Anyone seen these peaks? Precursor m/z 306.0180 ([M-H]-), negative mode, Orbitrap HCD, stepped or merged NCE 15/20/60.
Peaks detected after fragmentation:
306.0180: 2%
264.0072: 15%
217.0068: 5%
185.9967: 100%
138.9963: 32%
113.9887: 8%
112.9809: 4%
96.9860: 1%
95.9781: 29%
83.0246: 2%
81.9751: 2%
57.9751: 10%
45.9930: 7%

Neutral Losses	C2H2O (ketene) to 264.0072
Formula	C12H9N3O5S
Class	Benzoic acids and derivatives
Smiles	CC(=O)Oc1ccccc1C(=O)Nc1ncc([N+](=O)[O-])s1
Name	Nitazoxanide
